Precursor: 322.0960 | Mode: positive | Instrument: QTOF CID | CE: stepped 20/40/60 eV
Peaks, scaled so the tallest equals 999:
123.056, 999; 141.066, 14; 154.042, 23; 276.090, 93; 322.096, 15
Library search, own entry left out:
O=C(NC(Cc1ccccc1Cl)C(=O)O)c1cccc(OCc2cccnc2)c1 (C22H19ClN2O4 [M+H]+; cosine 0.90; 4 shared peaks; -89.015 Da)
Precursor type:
[M+H]+
Formulas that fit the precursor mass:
C8H15F4N5O2S (+1.4 ppm), C15H16ClN3O3 (+2.2 ppm), C13H18ClF2N3S (+2.9 ppm), C13H13ClFN7 (-5.5 ppm), C8H21ClFN5OS2 (+8.5 ppm); 68 CHNOPSFCl formulas within 10 ppm
Composition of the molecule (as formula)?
C15H16ClN3O3
Can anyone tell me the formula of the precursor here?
C15H17ClN3O3+
Main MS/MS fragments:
276.090 C14H15ClN3O+, 123.056 C6H7N2O+
Unsaturation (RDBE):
9
Top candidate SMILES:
Cc1cc(C(=O)NC(Cc2cccc(Cl)c2)C(=O)O)nn1C
